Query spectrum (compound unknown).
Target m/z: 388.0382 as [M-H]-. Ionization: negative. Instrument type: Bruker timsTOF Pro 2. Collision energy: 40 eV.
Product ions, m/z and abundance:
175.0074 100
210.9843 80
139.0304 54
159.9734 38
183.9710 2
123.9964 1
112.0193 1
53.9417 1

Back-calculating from [M-H]-, 388.0382 + 1.0073 yields a neutral mass of 389.0455 Da.
There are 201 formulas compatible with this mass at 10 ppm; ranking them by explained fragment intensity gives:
C13H8FN9O3S 0.0 ppm, 100%
C15H11F4N3O3S -0.6 ppm, 100%
C14H14Cl2FN5O3 -0.8 ppm, 100%
C17H13Cl2N5O2 +2.2 ppm, 100%
Coverage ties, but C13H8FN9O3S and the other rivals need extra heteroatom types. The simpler C17H13Cl2N5O2 is right (+2.2 ppm; RDBE 13).
Product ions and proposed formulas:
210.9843 C9H5Cl2N2-, loss of C8H7N3O2
175.0074 C9H4ClN2-, loss of C8H8ClN3O2
139.0304 C9H3N2-, loss of C8H9Cl2N3O2
Substructures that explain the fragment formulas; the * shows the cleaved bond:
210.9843 *c1ccn(-c2ccc(Cl)cc2Cl)n1
Identity: 6-[1-(2,4-dichlorophenyl)-1H-pyrazole-3-amido]-N-methylpyridine-2-carboxamide, C17H13Cl2N5O2, structure c1(C(=O)NC)cccc(NC(=O)c2ccn(-c3ccc(Cl)cc3Cl)n2)n1.
